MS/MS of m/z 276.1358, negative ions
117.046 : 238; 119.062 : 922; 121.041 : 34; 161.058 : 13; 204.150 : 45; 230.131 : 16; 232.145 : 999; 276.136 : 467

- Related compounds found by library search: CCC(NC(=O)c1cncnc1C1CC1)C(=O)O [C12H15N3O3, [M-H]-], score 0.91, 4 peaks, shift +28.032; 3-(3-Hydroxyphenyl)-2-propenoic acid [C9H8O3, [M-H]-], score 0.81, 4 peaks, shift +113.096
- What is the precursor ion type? [M-H]-
- Anyone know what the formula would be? C14H19N3O3
- Formula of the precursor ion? C14H18N3O3-
- Which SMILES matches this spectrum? CC(C)CC(NC(=O)c1ccnc2c1CCN2)C(=O)O
- Name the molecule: (2R)-4-methyl-2-({1H,2H,3H-pyrrolo[2,3-b]pyridin-4-yl}formamido)pentanoic acid
- Which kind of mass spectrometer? Bruker timsTOF Pro 2
- Energy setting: 20/40/60 eV combined
- Collision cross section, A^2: 170.6
